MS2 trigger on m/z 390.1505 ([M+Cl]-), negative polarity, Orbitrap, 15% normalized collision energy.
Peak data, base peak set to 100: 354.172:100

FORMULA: C19H22FN5O
FRAGMENTS: 354.172 C19H21FN5O-
NEUTRAL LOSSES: ClH (hydrogen chloride) to 354.172
SMILES: N#CC1C(=O)NC(N2CCN(c3ccccc3F)CC2)=NC12CCCC2
